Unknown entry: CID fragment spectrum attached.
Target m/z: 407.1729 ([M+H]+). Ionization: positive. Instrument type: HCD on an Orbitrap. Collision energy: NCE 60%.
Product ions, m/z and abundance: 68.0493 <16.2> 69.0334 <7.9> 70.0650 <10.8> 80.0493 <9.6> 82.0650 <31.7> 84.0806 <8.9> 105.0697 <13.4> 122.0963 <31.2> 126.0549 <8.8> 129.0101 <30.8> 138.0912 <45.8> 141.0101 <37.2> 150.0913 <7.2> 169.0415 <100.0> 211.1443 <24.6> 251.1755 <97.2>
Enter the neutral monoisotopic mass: 406.1659
State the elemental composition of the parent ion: C21H28ClN2O4+
Fragmentation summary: 251.1755 C14H23N2O2+, 169.0415 C9H10ClO+, 138.0912 C8H12NO+
Which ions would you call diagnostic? 84.0806 = tetrahydropyridinium (piperidine type); 70.0650 = pyrrolinium (proline/pyrrolidine immonium)
Top-ranked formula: C21H27ClN2O4
Compute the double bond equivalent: 9
Compound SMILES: CN1CC2(CC3CCC(C2)N3C(=O)C(C)(C)Oc2ccc(Cl)cc2)OCC1=O
